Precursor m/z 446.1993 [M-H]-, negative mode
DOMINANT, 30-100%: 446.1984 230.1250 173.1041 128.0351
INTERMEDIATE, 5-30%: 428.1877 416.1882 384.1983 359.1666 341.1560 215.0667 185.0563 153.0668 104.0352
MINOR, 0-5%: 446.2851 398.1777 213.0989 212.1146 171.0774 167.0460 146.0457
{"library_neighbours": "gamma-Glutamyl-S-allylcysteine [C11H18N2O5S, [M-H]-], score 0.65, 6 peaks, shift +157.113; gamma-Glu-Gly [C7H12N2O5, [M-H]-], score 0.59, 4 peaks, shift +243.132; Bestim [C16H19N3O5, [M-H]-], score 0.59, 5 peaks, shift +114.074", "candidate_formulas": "C22H32F3NO3S (+2.4 ppm), C16H29N7O8 (-2.6 ppm), C19H37Cl2F2N3S (+2.8 ppm), C19H31ClFN5O4 (+3.8 ppm); 70 CHNOPSFCl formulas within 5 ppm", "formula": "C16H29N7O8", "fragments": "215.0667 C8H11N2O5-, 185.0563 C7H9N2O4-, 128.0351 C5H6NO3-", "name": "Arg-gly-glu-ser", "smiles": "C(CCN=C(N)N)C(N)C(=O)NCC(=O)NC(CCC(=O)O)C(=O)NC(CO)C(=O)O", "instrument": "Orbitrap ID-X", "collision_energy": "30% (normalized)"}
